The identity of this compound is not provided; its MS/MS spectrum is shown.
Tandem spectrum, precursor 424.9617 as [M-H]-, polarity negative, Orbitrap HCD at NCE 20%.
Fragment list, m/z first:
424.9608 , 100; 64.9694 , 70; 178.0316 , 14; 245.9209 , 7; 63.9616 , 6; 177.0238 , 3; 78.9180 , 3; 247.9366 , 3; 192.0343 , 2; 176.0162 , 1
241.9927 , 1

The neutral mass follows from [M-H]- as 424.9617 + 1.0073 = 425.9690 Da.
The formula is C16H15BrN2O3S2 (-4.2 ppm, RDBE 10).
How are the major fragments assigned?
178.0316 C9H8NOS-, loss of C7H6BrNO2S
177.0238 C9H7NOS-, loss of C7H7BrNO2S
64.9694 HO2S-, loss of C16H13BrN2OS
63.9616 O2S-, loss of C16H14BrN2OS
Substructures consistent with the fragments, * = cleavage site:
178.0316 *c1cc(-c2cc(CC)no2)cs1
177.0238 *c1cc(-c2cc(CC)no2)cs1
The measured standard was N-[(4-bromophenyl)methyl]-4-(3-ethyl-1,2-oxazol-5-yl)thiophene-2-sulfonamide (C16H15BrN2O3S2), SMILES CCc1cc(-c2csc(S(=O)(=O)NCc3ccc(Br)cc3)c2)on1.
